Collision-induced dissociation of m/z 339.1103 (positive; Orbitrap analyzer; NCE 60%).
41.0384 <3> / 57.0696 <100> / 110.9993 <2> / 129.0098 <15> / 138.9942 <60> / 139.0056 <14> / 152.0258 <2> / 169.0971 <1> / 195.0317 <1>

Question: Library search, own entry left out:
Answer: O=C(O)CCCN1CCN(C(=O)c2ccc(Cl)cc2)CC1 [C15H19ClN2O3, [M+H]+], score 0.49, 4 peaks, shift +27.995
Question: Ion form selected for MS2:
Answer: [M+H]+
Question: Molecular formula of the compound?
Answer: C16H19ClN2O4
Question: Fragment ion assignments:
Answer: 138.9942 C7H4ClO+, 57.0696 C4H9+
Question: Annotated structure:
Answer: COC(=O)C1=NN(C(=O)c2cccc(Cl)c2)C(O)(C(C)(C)C)C1
